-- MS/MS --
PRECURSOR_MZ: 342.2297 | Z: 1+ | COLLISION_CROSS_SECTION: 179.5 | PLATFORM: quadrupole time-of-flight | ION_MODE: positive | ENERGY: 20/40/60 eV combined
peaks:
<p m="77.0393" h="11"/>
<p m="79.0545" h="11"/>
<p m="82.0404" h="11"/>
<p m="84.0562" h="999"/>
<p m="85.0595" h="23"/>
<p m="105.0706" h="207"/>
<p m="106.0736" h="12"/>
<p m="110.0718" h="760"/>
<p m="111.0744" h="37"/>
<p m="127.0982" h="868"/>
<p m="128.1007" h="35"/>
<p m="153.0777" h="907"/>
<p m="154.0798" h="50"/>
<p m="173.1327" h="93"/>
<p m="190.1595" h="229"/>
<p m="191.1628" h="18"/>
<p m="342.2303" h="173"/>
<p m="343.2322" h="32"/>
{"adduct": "[M+H]+", "neutral_mass": "341.2216", "formula": "C19H27N5O", "fragments": "190.1595 C13H20N+, 153.0777 C6H9N4O+, 127.0982 C5H11N4+, 110.0718 C5H8N3+, 84.0562 C3H6N3+", "smiles": "Cc1cccc(C2(CNC(=O)NC(C)c3nncn3C)CCCC2)c1"}
